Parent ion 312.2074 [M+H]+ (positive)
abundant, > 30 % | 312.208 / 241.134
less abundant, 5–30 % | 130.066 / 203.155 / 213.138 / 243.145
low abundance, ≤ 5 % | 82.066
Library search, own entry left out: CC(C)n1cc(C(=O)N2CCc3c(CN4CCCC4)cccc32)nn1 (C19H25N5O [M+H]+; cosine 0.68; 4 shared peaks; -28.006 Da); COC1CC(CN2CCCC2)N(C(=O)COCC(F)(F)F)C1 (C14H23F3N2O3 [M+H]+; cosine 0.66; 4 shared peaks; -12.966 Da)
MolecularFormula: C19H25N3O
Fragmentation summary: 241.134 C15H17N2O+; 203.155 C13H19N2+; 130.066 C9H8N+
Suggested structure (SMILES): O=C(N1CCc2c(CN3CCCC3)cccc21)C12CC1CCN2
Instrument: Bruker timsTOF Pro 2
CE: 20 eV
CCS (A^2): 183.8
